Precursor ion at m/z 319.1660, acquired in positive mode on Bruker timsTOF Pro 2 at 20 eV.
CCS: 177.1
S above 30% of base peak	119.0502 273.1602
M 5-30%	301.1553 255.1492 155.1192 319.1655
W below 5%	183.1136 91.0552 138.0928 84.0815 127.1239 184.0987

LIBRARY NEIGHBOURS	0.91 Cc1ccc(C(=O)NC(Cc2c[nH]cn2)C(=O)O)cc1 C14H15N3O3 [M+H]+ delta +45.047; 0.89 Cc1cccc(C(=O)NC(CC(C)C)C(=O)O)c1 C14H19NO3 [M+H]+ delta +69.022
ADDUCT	[M+H]+
FORMULA	C17H22N2O4
RDBE	8
NAME	3-methyl-2-[3-(2-methylbenzamido)-2-oxopyrrolidin-1-yl]butanoic acid
SMILES	Cc1ccccc1C(=O)NC1CCN(C(C(=O)O)C(C)C)C1=O
